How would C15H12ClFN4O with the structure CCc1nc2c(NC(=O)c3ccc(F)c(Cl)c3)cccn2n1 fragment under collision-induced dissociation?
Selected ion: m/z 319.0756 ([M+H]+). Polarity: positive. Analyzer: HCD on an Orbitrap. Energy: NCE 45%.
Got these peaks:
(319.0759,4) (301.0655,100) (273.0342,7) (265.0888,4) (247.0310,4) (246.0231,14) (238.0652,3) (180.9843,2) (156.9851,75)
